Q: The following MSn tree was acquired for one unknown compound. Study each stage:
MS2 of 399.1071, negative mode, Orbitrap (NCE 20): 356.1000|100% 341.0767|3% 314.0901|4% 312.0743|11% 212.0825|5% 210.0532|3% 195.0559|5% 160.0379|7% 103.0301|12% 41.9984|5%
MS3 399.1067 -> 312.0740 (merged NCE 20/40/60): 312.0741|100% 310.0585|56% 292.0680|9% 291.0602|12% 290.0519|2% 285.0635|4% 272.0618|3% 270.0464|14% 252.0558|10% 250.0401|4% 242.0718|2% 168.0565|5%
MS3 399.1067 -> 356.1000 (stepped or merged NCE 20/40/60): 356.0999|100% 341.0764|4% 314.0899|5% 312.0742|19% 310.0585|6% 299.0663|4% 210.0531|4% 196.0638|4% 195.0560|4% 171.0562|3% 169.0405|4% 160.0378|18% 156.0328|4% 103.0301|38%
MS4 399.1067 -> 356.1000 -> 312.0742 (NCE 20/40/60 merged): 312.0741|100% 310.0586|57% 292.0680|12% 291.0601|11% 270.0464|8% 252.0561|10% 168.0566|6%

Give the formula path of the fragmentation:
C20H14F3N4O2- -(C3H5NO2)-> C17H9F3N3-
C20H14F3N4O2- -(CHNO)-> C19H13F3N3O- -(C2H4O)-> C17H9F3N3-
Give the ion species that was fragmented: [M-H]-. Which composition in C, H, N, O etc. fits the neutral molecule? C20H15F3N4O2. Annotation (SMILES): CC(=O)C1=C(C)N(c2cccc(C(F)(F)F)c2)C(=O)NC1c1ccc(C#N)nc1.
